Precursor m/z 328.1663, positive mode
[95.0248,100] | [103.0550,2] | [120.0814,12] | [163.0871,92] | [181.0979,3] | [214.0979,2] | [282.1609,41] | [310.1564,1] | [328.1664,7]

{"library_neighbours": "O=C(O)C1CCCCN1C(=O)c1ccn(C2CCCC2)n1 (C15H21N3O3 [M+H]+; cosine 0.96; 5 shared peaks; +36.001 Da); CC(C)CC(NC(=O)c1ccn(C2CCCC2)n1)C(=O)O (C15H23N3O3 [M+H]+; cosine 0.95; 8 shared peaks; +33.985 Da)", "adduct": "[M+H]+", "neutral_mass": "327.1583", "candidate_formulas": "C18H21N3O3 (+2.2 ppm), C10H25N5O5S (+4.2 ppm), C12H22N7O2P (+5.4 ppm), C13H27F2N3S2 (-7.4 ppm), C18H24ClF2N (+7.6 ppm); 36 CHNOPSFCl formulas within 10 ppm", "formula": "C18H21N3O3", "diagnostic_ions": "120.0814 = phenylalanine immonium", "rdbe": "10", "smiles": "O=C(NC(Cc1ccccc1)C(=O)O)c1ccn(C2CCCC2)n1", "instrument": "Bruker timsTOF Pro 2", "collision_energy": "stepped 20/40/60 eV", "ccs": "178.7"}
